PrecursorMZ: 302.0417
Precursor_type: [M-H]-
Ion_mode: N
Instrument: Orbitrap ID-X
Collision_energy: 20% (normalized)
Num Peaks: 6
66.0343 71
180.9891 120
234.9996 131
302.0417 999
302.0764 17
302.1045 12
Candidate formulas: C9H13F4N3S2 (+0.9 ppm), C14H13N3OS2 (-3.4 ppm), C14H5N7O2 (-4.9 ppm); 28 CHNOPSFCl formulas within 5 ppm. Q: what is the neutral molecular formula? C14H13N3OS2. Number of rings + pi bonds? 10. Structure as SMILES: c1ccsc1-c1csc(NC(=O)CCn2cccc2)n1.
